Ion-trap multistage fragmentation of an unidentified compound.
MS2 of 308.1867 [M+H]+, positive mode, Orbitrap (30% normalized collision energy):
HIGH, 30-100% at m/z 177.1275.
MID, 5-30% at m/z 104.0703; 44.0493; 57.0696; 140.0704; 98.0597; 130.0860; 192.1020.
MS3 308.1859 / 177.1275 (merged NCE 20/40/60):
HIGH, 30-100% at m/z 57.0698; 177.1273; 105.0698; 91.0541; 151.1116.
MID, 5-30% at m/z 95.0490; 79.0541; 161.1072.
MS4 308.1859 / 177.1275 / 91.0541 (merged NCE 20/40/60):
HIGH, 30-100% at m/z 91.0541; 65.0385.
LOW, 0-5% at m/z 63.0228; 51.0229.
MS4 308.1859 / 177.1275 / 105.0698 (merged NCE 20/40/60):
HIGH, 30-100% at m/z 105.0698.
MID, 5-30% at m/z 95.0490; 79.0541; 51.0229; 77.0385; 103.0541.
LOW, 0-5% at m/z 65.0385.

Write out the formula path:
C17H26NO4+, minus C5H9NO3 gives C12H17O+, minus C5H10O gives C7H7+
C17H26NO4+, minus C5H9NO3 gives C12H17O+, minus C4H8O gives C8H9+
FORMULA: C17H25NO4
SMILES: CC(Oc1cccc(C(C)(C)C)c1)C(=O)N(C)CCC(=O)O
